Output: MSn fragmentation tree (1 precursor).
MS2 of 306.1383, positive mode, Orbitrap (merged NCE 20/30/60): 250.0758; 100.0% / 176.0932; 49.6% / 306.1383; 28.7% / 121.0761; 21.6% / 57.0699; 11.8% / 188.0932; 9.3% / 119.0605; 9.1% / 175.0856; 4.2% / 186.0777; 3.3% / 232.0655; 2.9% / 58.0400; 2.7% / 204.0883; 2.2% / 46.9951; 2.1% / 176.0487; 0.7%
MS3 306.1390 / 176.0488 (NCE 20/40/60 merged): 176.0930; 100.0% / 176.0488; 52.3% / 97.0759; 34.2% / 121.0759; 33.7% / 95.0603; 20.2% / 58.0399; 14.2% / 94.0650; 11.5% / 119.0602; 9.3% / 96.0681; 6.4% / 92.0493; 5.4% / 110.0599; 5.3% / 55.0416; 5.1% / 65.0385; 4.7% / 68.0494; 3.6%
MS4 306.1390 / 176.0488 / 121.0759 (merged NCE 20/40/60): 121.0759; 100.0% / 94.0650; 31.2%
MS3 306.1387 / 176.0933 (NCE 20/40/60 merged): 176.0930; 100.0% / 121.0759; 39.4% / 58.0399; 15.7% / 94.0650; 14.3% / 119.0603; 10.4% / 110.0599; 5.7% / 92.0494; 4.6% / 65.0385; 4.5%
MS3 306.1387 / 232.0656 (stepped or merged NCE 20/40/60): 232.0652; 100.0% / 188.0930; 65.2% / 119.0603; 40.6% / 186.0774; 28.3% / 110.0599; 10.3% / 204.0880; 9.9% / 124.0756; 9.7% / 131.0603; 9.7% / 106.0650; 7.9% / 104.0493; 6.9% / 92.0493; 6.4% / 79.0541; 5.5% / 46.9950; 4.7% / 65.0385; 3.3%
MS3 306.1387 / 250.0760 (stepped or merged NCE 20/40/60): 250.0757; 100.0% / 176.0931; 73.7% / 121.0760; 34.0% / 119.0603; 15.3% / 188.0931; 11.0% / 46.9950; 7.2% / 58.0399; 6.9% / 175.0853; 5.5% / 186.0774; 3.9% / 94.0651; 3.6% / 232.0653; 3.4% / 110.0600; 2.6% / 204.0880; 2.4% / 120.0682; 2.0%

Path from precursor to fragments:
C14H20N5OS+, minus C6H10OS gives C8H10N5+
C14H20N5OS+, minus C4H10O gives C10H10N5S+
C14H20N5OS+, minus C4H8 gives C10H12N5OS+
{"adduct": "[M+H]+", "formula": "C14H19N5OS", "smiles": "Cc1cccc(-c2nc(NC(=O)CSC(C)(C)C)n[nH]2)n1"}
